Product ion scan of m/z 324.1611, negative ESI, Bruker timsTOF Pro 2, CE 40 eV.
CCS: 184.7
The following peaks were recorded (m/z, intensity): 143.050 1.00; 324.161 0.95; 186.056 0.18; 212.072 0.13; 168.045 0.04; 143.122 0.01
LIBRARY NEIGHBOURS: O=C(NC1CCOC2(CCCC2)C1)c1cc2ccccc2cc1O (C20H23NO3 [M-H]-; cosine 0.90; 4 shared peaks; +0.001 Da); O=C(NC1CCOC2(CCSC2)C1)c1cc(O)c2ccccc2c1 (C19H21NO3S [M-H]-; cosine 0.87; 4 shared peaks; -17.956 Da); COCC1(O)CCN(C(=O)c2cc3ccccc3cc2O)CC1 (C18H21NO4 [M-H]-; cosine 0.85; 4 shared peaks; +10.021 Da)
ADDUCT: [M-H]-
FORMULA: C20H23NO3
FRAGMENTS: 212.072 C13H10NO2-; 186.056 C11H8NO2-; 143.050 C10H7O-
SMILES: O=C(NC1CCOC2(CCCC2)C1)c1ccc2ccccc2c1O
